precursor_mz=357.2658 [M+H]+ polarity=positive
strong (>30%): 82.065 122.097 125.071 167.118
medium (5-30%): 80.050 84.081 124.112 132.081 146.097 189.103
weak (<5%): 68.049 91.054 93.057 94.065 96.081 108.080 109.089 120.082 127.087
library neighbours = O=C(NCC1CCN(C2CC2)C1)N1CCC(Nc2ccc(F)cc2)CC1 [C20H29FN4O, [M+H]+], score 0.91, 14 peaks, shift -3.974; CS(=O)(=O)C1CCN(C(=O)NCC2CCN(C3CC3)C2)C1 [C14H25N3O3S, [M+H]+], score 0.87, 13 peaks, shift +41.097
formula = C21H32N4O
diagnostic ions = 84.081 = tetrahydropyridinium (piperidine type)
smiles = C1CC(CNC(=O)N2CCC(N(C)c3ccccc3)CC2)CN1C1CC1
instrument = Bruker timsTOF Pro 2
collision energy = 60 eV
ccs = 192.9
